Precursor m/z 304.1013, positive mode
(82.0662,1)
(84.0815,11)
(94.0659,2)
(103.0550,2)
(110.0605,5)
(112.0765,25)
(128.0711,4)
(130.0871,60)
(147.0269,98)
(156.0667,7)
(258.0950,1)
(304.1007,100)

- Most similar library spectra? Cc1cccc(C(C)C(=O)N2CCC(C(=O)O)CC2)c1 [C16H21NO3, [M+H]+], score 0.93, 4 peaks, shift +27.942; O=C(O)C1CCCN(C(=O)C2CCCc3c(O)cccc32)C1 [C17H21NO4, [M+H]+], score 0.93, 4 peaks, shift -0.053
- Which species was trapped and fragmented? [M+H]+
- Neutral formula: C16H17NO3S
- formula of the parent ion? C16H18NO3S+
- Write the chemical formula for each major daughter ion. 156.0667 C7H10NO3+; 147.0269 C9H7S+; 130.0871 C6H12NO2+; 128.0711 C6H10NO2+; 112.0765 C6H10NO+; 110.0605 C6H8NO+; 84.0815 C5H10N+
- Compound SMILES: O=C(O)C1CCN(C(=O)Cc2csc3ccccc23)CC1
- Which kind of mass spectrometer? Bruker timsTOF Pro 2
- CE: 20/40/60 eV combined
- Collision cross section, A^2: 169.4
